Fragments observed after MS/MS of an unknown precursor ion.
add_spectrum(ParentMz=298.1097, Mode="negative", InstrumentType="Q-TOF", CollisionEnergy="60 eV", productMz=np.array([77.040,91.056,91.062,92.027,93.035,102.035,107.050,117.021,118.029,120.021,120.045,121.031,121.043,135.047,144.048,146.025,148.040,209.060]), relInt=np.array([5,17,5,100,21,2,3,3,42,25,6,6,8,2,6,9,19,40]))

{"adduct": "[M-H]-", "formula": "C17H17NO4", "groups": "carboxylic acid, amide, methoxy, benzene ring", "smiles": "COc1ccc(C(=O)NCCc2cccc(C(=O)O)c2)cc1"}
